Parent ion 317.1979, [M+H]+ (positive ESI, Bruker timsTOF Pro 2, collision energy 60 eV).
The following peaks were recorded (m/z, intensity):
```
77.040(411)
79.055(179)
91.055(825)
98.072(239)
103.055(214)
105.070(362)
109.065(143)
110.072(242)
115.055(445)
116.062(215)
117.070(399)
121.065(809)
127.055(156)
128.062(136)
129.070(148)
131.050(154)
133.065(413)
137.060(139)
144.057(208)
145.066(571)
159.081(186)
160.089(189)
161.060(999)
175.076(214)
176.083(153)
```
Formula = C17H24N4O2
Groups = methoxy; tertiary amine; benzene ring; pyrrolidine
Smiles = CCc1nc(CN2CCCC2c2cc(OC)ccc2OC)n[nH]1
